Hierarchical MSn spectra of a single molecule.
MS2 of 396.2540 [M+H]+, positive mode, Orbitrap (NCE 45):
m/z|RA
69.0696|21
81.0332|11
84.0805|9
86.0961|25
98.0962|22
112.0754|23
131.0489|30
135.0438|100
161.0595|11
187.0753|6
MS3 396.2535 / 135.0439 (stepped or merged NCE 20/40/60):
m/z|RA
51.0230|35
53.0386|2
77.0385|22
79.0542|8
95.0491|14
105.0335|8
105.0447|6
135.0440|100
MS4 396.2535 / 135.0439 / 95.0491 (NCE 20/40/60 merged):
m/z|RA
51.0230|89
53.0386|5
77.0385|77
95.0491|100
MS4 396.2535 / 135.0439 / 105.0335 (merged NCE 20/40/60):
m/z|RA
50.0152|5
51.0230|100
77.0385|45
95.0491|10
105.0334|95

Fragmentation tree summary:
C25H34NO3+, minus C17H27NO gives C8H7O2+, minus C2O gives C6H7O+
C25H34NO3+, minus C17H27NO gives C8H7O2+, minus CH2O gives C7H5O+
1. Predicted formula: C25H33NO3
2. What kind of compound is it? Benzodioxoles
3. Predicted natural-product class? Alkaloids / Lysine alkaloids / Piperidine alkaloids
4. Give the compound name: Piperchabamide c
5. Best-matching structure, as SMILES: O=C(C=CC=CCCCCCCC=Cc1ccc2c(c1)OCO2)N1CCCCC1
6. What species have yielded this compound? Piper retrofractum, Piper longum
